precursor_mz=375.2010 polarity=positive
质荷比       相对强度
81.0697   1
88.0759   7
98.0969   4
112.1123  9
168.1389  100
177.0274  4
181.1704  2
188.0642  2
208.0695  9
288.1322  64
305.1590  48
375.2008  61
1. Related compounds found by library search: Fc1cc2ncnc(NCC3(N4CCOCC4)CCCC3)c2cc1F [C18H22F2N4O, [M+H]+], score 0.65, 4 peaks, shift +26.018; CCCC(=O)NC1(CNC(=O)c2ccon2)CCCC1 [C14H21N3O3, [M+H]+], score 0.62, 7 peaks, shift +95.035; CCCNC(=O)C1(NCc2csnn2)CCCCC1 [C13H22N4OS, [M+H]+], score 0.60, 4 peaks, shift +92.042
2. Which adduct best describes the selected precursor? [M+H]+
3. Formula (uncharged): C17H25F3N4O2
4. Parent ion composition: C17H26F3N4O2+
5. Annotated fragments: 305.1590 C13H20F3N4O+; 288.1322 C13H17F3N3O+; 208.0695 C7H9F3N3O+; 168.1389 C10H18NO+; 112.1123 C7H14N+
6. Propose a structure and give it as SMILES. CCCC(=O)NC1CCC(N(C)C(=O)c2cnn(C)c2C(F)(F)F)CC1
7. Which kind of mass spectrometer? Bruker timsTOF Pro 2
8. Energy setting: 20 eV
9. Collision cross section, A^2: 186.0
